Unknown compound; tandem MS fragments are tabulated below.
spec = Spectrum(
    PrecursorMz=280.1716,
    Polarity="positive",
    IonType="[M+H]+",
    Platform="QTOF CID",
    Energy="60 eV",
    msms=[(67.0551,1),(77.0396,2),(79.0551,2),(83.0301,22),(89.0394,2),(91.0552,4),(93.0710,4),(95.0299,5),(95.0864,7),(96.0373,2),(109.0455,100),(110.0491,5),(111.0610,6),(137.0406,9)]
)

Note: [M+H]+ assumed; M = 280.1716 - 1.0073 = 279.1643 Da.
Accurate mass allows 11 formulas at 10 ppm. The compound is C16H22FNO2 (+3.1 ppm, 6 rings plus double bonds).
Annotated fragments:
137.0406 C8H6FO+, loss of C8H17NO
111.0610 C7H8F+, loss of C9H15NO2
109.0455 C7H6F+, loss of C9H17NO2; fluorobenzyl
95.0864 C7H11+, loss of C9H12FNO2
95.0299 C6H4F+, loss of C10H19NO2
Cleaved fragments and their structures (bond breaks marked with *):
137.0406 *C(=O)c1cc(F)ccc1C
111.0610 *c1cc(F)ccc1C
109.0455 *c1cc(F)ccc1C
95.0864 *CC1CCC(*)CC1
The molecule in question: 5-fluoro-N-[4-(methoxymethyl)cyclohexyl]-2-methylbenzamide (C16H22FNO2), SMILES COCC1CCC(NC(=O)c2cc(F)ccc2C)CC1.
